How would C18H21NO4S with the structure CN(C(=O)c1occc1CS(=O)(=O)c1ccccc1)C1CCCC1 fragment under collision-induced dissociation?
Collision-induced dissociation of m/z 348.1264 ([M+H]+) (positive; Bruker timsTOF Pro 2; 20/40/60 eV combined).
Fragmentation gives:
109.0289 999 C6H5O2+
138.0555 905 C7H8NO2+
280.0645 536 C13H14NO4S+
348.1268 312 C18H22NO4S+
206.1182 255 C12H16NO2+
81.0336 124 C5H5O+
125.0060 116 C6H5OS+
223.0432 63 C11H11O3S+
154.0504 53
249.0219 50 C12H9O4S+
282.0629 40
97.0285 37 C5H5O2+
185.0602 36
157.0653 34
97.0110 32 C5H5S+
110.0603 27 C6H8NO+
CCS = 180.4
